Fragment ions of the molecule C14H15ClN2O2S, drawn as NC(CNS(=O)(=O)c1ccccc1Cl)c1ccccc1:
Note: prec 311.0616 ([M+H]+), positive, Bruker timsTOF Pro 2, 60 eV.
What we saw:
strong (>30%): 111.000 75.023
medium (5-30%): 118.066 91.054 74.015
weak (<5%): 139.006 117.057 79.054 73.008
